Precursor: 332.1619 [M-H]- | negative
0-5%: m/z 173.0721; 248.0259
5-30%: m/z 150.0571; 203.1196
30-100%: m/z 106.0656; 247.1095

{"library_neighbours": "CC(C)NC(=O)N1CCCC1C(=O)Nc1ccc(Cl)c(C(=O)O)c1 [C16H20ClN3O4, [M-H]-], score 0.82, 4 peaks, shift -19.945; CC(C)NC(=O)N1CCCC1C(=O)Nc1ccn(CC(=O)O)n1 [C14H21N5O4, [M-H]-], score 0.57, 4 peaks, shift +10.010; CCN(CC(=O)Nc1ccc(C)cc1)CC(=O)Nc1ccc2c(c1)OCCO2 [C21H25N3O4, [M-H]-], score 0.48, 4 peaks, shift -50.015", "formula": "C17H23N3O4", "fragments": "247.1095 C13H15N2O3-, 203.1196 C12H15N2O-, 173.0721 C10H9N2O-, 150.0571 C8H8NO2-, 106.0656 C7H8N-", "groups": "carboxylic acid; amide; urea; benzene ring; pyrrolidine", "smiles": "Cc1cc(NC(=O)C2CCCN2C(=O)NC(C)C)ccc1C(=O)O", "instrument": "Bruker timsTOF Pro 2", "collision_energy": "stepped 20/40/60 eV", "ccs": "203.5"}
